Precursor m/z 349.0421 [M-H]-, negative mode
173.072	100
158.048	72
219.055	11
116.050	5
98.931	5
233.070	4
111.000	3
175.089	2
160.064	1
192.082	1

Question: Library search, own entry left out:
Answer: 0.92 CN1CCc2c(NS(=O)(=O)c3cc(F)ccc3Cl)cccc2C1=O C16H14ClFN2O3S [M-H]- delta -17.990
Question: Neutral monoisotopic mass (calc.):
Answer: 350.0492
Question: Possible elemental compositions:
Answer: C16H15ClN2O3S (+0.5 ppm), C14H14N4O3S2 (-3.9 ppm), C11H15FN4O4S2 (-7.1 ppm); 132 CHNOPSFCl formulas within 10 ppm
Question: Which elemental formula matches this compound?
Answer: C16H15ClN2O3S
Question: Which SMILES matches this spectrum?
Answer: CN1CCc2c(NS(=O)(=O)c3ccccc3Cl)cccc2C1=O
Question: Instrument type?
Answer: Bruker timsTOF Pro 2
Question: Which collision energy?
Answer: 60 eV
Question: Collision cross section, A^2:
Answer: 176.8
